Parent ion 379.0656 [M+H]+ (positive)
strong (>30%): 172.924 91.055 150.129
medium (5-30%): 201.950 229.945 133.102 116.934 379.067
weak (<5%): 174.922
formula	C17H19BrN2O3
fragments	229.945 C7H5BrNO3+; 201.950 C6H5BrNO2+; 172.924 C5H2BrO2+; 150.129 C10H16N+; 91.055 C7H7+
diagnostic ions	91.055 = benzyl/tropylium
smiles	CCC(CNC(=O)CNC(=O)c1ccc(Br)o1)c1ccccc1
instrument	Bruker timsTOF Pro 2
collision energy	20/40/60 eV combined
ccs	259.2
